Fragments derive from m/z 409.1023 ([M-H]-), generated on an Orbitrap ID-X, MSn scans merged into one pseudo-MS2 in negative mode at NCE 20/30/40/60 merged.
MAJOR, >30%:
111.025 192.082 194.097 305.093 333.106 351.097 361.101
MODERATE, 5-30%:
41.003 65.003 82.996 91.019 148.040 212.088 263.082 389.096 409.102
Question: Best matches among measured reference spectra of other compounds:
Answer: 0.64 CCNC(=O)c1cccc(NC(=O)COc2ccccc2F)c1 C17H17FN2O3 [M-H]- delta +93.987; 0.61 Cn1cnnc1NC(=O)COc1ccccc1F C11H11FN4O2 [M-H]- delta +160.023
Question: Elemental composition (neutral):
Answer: C22H19FN2O3S
Question: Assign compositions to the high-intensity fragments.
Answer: 333.106 C20H17N2OS-, 194.097 C14H12N-, 111.025 C6H4FO-
Question: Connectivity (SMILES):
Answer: O=C(COc1ccccc1F)Nc1ccc2c(c1)CN(C(=O)c1cccs1)CC2
